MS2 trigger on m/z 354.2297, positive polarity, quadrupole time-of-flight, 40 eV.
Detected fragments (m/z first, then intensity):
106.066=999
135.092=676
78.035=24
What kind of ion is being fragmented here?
[M+H]+
Enter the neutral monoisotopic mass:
353.2216
Possible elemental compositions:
C17H28FN5O2 (-0.8 ppm), C18H32N3O2P (-2.2 ppm), C20H27N5O (+2.4 ppm), C15H27F4N5 (+6.1 ppm); 21 CHNOPSFCl formulas within 10 ppm
Best-fit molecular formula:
C20H27N5O
Q: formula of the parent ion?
C20H28N5O+
Lost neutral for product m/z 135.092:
C12H17N3O
Identify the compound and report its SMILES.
CC(NCC1CCC(=O)N(C2CC2)C1c1cnn(C)c1)c1ccccn1
